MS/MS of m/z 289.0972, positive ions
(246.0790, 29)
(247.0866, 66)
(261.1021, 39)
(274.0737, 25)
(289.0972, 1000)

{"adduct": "[M+H-H2O]+", "neutral_mass": "306.1004", "candidate_formulas": "C18H14N2O3 (+0.1 ppm), C9H16FN6O3P (-0.2 ppm), C12H20Cl2N4O (-3.0 ppm); 25 CHNOPSFCl formulas within 5 ppm", "formula": "C18H14N2O3", "fragments": "261.1021 C17H13N2O+; 247.0866 C16H11N2O+", "smiles": "c1(NC(=O)c2ccccc2C(=O)c2ccccc2)cc(C)on1", "instrument": "Orbitrap ID-X", "collision_energy": "NCE 20"}
